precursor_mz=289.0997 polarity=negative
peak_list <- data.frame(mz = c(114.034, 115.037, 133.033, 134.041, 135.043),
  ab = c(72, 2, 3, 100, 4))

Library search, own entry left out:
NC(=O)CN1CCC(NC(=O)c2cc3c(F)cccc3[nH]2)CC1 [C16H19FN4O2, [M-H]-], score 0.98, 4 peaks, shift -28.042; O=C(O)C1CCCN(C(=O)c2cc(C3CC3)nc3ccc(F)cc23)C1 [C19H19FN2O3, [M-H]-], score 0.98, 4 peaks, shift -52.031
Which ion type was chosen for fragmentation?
[M-H]-
Give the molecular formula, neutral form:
C15H15FN2O3
Give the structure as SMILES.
O=C(O)C1CCCN(C(=O)c2cc3c(F)cccc3[nH]2)C1
MS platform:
Bruker timsTOF Pro 2
Which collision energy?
60 eV
Collision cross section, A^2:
245.4
